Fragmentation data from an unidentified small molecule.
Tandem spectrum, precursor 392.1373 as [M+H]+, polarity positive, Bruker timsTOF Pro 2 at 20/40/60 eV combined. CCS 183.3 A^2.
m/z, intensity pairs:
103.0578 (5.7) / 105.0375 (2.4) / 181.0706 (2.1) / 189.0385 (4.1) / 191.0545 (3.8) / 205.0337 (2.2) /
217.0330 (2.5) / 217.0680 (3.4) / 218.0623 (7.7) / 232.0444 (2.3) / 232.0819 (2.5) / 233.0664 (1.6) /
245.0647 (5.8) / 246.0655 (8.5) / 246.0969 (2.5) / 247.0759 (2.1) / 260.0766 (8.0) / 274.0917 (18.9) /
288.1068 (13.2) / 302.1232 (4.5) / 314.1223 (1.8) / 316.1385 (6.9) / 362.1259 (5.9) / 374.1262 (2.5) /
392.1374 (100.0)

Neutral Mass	391.1290
Precursor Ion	C15H21F3N5O2S+
Fragments	362.1259 C14H19F3N5OS+; 316.1385 C13H17F3N5O+; 302.1232 C12H15F3N5O+; 288.1068 C11H13F3N5O+; 274.0917 C10H11F3N5O+; 245.0647 C9H8F3N4O+; 189.0385 C6H4F3N4+; 103.0578 C5H11S+
Neutral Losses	CH2O (formaldehyde) to 362.1259
Formula	C15H20F3N5O2S
Rdbe	7
Groups	tertiary amine; pyrimidine; trifluoromethyl
Smiles	CCOc1cc(CN2CCS(=O)CC(C)C2)nc2nc(C(F)(F)F)nn12
